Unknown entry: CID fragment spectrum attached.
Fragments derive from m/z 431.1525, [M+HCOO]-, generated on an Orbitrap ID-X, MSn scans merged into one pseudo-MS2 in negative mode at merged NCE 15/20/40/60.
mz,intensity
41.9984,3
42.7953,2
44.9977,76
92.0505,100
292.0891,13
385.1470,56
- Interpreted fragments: 385.1470 C23H18FN4O-, 292.0891 C17H11FN3O-, 92.0505 C6H6N-
- Any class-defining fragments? 41.9984 = cyanate
- Elemental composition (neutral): C23H19FN4O
- How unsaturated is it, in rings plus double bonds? 16
- SMILES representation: n1c(-c2ccc(F)cc2)c(CNC(=O)Cc2cccnc2)cn1-c1ccccc1
